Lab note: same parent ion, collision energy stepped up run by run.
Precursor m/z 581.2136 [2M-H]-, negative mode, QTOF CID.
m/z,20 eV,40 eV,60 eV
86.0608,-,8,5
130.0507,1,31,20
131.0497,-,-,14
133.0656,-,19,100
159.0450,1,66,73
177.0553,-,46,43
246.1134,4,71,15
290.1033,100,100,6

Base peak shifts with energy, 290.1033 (C15H16NO5-) first, then 133.0656 (C9H9O-) at the top of the ramp.
fragments	290.1033 C15H16NO5-, 246.1134 C14H16NO3-, 159.0450 C10H7O2-, 133.0656 C9H9O-, 131.0497 C9H7O-, 130.0507 C5H8NO3-
formula	C15H17NO5
smiles	N1(C(=O)C2COc3ccccc3C2)CCOCC1C(=O)O
